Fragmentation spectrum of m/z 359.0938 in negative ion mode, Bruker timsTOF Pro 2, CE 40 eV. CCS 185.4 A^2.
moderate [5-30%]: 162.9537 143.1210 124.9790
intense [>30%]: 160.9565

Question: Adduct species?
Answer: [M-H]-
Question: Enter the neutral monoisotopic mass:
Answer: 360.1007
Question: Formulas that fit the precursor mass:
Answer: C16H22Cl2N2O3 (+0.9 ppm), C20H21FOS2 (-2.0 ppm), C12H22F2N2O4S2 (+6.0 ppm), C17H16F4O4 (+7.2 ppm); 117 CHNOPSFCl formulas within 10 ppm
Question: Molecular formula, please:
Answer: C16H22Cl2N2O3
Question: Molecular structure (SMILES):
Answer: CC(Oc1ccc(Cl)cc1Cl)C(=O)N(C)CC(=O)NC(C)(C)C
